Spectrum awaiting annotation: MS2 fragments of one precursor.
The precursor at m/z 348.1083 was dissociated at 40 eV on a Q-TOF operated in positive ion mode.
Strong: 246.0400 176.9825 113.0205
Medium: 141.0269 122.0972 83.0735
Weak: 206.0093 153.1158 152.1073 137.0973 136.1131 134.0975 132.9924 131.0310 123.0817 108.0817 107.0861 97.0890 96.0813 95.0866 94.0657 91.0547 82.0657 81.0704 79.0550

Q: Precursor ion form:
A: [M+H]+
Q: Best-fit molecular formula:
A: C15H19F2NO4S
Q: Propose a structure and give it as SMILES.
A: O=S(=O)(c1cc(F)cc(F)c1)N1CCCC1C1COCCC1O
Q: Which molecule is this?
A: 3-[1-(3,5-difluorobenzenesulfonyl)pyrrolidin-2-yl]oxan-4-ol
